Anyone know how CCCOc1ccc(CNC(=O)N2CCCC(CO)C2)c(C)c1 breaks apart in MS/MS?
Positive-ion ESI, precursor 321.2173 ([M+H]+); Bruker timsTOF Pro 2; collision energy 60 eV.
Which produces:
[121.0658]=100
[77.0391]=24
[91.0549]=17
[88.0395]=10
[98.0973]=10
[81.0703]=9
[79.0546]=8
[103.0551]=7
Ion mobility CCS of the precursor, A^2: 184.9
